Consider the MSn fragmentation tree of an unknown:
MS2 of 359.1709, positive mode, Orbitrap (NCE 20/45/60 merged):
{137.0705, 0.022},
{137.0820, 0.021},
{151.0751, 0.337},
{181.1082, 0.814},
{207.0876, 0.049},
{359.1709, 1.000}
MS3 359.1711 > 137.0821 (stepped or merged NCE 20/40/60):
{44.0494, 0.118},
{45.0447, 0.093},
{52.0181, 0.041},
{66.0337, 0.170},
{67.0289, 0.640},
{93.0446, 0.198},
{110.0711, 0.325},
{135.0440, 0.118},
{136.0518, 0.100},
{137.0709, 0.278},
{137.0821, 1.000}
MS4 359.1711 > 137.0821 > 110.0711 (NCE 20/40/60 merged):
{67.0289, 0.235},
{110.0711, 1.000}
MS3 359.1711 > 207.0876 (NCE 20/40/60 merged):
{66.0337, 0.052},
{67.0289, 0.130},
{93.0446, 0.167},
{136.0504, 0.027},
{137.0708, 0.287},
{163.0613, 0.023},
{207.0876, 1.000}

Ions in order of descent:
C18H23N4O4+ -(C12H14O4)-> C6H9N4+ -(CHN)-> C5H8N3+
C18H23N4O4+ -(C9H12O2)-> C9H11N4O2+
{"adduct": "[M+H]+", "formula": "C18H22N4O4", "smiles": "COc1ccc(CC(=O)Nc2cc(N3CCOCC3)ncn2)cc1OC"}
